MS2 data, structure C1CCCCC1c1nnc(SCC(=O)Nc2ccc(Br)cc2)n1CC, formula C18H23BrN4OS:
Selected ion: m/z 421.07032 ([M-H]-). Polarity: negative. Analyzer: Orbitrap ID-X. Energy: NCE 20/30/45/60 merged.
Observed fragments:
m=57.97518 i=3 "CNS-", m=169.03200 i=100 "C6H7N3OS-", m=182.07451 i=4, m=210.10611 i=42 "C10H16N3S-", m=225.04812 i=7, m=251.02676 i=3, m=421.06954 i=17 "C18H22BrN4OS-"
